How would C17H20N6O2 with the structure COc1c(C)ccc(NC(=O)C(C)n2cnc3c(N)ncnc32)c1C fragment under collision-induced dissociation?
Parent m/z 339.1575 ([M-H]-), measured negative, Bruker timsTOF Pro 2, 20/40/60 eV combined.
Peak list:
92.025/3%
107.037/12%
134.048/100% = C5H4N5-
162.059/10%
324.134/4% = C16H16N6O2-
339.158/88% = C17H19N6O2-
